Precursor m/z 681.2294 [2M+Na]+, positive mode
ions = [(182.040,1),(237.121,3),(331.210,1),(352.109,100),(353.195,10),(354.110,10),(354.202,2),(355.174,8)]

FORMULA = C17H19N3O2S
INSTRUMENT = Bruker timsTOF Pro 2
COLLISION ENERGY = 20/40/60 eV combined
CCS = 245.9
